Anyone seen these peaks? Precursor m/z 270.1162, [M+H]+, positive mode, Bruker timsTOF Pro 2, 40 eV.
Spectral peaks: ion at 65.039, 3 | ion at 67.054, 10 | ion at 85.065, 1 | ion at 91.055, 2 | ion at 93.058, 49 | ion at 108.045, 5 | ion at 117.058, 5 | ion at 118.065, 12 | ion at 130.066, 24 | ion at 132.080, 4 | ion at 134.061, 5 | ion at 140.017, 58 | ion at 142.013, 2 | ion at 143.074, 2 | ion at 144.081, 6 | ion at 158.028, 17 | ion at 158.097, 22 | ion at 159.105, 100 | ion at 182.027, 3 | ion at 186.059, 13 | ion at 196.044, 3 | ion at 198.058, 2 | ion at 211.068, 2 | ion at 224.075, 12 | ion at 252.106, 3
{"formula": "C13H19NO3S", "smiles": "CCS(=O)(=O)c1ccc(NC2CCCC2O)cc1"}
